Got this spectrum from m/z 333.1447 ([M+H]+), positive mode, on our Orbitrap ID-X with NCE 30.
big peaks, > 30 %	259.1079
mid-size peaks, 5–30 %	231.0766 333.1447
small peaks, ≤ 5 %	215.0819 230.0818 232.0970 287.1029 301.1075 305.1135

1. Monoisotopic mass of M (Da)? 332.1372
2. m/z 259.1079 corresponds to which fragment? C14H15N2O3+
3. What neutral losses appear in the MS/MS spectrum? C2H4 (ethylene) to 305.1135
4. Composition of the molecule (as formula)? C17H20N2O5
5. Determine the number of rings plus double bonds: 9
6. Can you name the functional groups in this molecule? ester, nitrile, pyridine
7. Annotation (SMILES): CCOC(=O)C(CC)c1cc2n(c(=O)c1C#N)CCC21OCCO1
